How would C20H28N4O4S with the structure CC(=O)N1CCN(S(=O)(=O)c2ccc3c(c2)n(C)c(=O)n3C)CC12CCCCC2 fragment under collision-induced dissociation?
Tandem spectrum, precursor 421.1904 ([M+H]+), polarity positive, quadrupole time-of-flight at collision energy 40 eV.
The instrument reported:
85.0765[0.18] C4H9N2+
86.0601[0.10] C4H8NO+
95.0858[0.15] C7H11+
110.0967[0.16] C7H12N+
122.0969[0.11] C8H12N+
124.1124[1.00] C8H14N+
137.1204[0.22] C9H15N+
161.0717[0.81] C9H9N2O+
163.0871[0.14] C9H11N2O+
177.0664[0.25]
196.1581[0.39] C11H20N2O+
209.0385[0.27]
225.0335[0.19]
285.1028[0.09]
